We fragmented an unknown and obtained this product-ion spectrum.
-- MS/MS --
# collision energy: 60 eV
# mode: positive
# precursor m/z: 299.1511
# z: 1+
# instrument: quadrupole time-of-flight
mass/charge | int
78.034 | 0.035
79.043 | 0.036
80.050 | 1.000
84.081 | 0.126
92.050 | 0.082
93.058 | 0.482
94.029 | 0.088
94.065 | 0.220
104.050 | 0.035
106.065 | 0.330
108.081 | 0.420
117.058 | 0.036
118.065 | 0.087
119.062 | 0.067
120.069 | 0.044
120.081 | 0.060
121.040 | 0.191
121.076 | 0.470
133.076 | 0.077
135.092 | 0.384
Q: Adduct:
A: [M+H]+
Q: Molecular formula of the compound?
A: C16H18N4O2
Q: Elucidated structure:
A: CCC(c1ccncc1)N(C)Cc1nc(-c2ccoc2)no1
